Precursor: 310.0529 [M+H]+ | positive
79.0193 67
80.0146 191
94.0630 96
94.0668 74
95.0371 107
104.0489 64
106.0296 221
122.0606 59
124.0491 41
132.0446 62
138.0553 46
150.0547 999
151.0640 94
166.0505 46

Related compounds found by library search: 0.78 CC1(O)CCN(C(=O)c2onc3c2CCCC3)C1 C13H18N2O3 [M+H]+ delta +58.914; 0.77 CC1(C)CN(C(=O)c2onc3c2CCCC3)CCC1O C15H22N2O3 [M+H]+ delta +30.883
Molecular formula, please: C14H12FNO4S
What's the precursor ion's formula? C14H13FNO4S+
Which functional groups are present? aniline nitrogen, sulfonamide, benzene ring, aryl fluoride
Exam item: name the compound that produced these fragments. N-(2,3-dihydro-1,4-benzodioxin-6-yl)-2-fluorobenzene-1-sulfonamide
Putative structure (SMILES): O=S(=O)(Nc1ccc2c(c1)OCCO2)c1ccccc1F
Instrument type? Bruker timsTOF Pro 2
Collision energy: 40 eV
